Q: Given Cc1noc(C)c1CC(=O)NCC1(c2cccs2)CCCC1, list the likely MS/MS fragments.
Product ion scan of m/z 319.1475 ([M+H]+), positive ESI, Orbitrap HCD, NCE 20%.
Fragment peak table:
mass_to_charge = [97.011,98.096,138.055,155.082,165.073,167.082,235.145,319.148];
abundance = [26,11,18,41,29,14,18,100];
assignment = ["C5H5S+","C6H12N+","C7H8NO2+","C7H11N2O2+","C10H13S+","C8H11N2O2+","C13H19N2O2+","C17H23N2O2S+"]
